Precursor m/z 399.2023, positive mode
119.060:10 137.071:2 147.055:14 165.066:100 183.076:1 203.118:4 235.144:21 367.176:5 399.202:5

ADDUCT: [M+H]+
CANDIDATE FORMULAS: C21H34O3S2 (+0.2 ppm), C21H26N4O4 (-1.0 ppm), C15H35N4O2PS2 (+2.8 ppm); 44 CHNOPSFCl formulas within 5 ppm
FORMULA: C21H26N4O4
GROUPS: ester; amide; methoxy; aniline nitrogen; benzene ring; piperazine; pyrazole
SMILES: O(C)C(=O)c1ccc(N2CCN(C(=O)c3cn[nH]c3C3CCCO3)C(C)C2)cc1
INSTRUMENT: Orbitrap ID-X
COLLISION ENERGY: 20% (normalized)
